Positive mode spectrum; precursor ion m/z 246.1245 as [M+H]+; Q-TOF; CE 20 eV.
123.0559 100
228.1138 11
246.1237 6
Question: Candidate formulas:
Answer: C8H18F3N3S (-0.5 ppm), C10H16FN3O3 (-1.4 ppm), C13H15N3O2 (+3.3 ppm), C11H20NO3P (-3.5 ppm), C10H19ClF3N (+5.8 ppm); 10 CHNOPSFCl formulas within 10 ppm
Question: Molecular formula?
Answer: C13H15N3O2
Question: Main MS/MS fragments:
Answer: 228.1138 C13H14N3O+, 123.0559 C6H7N2O+
Question: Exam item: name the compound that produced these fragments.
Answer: 3-ethyl-N-(2-methoxyphenyl)-1H-pyrazole-5-carboxamide
Question: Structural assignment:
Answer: CCc1cc(C(=O)Nc2ccccc2OC)[nH]n1
